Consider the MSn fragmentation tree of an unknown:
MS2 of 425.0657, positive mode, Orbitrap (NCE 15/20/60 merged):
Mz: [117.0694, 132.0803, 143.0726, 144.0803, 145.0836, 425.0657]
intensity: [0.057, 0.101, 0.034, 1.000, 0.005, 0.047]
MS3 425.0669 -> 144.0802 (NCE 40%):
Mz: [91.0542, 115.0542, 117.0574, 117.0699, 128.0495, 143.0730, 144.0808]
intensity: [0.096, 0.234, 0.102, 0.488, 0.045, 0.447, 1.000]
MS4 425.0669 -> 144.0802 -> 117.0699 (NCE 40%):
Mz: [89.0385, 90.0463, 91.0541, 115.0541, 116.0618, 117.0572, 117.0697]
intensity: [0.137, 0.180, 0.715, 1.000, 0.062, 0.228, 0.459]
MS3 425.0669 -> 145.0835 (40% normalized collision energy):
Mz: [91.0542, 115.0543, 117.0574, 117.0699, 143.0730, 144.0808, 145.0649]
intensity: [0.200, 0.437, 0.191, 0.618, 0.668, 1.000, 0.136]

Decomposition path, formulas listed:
C18H21N2O4S3+ -(C8H11NO4S3)-> C10H10N+ -(CHN)-> C9H9+
adduct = [M+H]+
formula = C18H20N2O4S3
smiles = O=S1(=O)CC(NCCc2c[nH]c3ccccc23)C(S(=O)(=O)c2cccs2)C1
